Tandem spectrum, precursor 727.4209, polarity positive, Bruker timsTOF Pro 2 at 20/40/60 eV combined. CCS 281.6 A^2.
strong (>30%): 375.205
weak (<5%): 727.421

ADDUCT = [2M+Na]+
FORMULA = C22H28N2O2
